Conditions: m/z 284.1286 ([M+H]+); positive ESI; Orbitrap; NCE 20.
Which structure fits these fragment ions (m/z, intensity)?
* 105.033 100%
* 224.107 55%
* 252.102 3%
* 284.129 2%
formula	C17H17NO3
precursor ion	C17H18NO3+
diagnostic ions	105.033 = benzoyl
class	Organic acids and derivatives > Carboxylic acids and derivatives > Amino acids, peptides, and analogues
groups	ester; amide; methoxy; benzene ring
smiles	COC(=O)C(Cc1ccccc1)NC(=O)c1ccccc1
name	N-Benzoyl-L-Phenylalanine Methyl Ester
